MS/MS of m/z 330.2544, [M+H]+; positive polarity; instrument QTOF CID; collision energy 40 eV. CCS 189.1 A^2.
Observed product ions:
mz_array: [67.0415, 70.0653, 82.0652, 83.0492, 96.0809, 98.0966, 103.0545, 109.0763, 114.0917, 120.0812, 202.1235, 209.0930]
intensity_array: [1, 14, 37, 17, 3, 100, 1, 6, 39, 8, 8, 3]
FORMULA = C20H31N3O
SMILES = c1cccc(C(CN(C)C2CCN(C)CC2)NC(=O)C2CC2C)c1
